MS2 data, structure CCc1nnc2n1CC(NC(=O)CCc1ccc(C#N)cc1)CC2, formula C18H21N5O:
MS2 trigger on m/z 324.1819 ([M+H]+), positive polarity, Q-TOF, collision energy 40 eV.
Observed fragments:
- 150.103 ... 100% [C8H12N3+]
- 168.114 ... 21%
- 130.066 ... 18% [C9H8N+]
- 167.129 ... 11% [C8H15N4+]
- 324.182 ... 10% [C18H22N5O+]
- 124.088 ... 10% [C6H10N3+]
- 138.103 ... 6% [C7H12N3+]
- 95.061 ... 5% [C5H7N2+]
- 98.072 ... 5% [C4H8N3+]
- 111.080 ... 4% [C7H11O+]
- 148.088 ... 3% [C8H10N3+]
CCS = 169.2
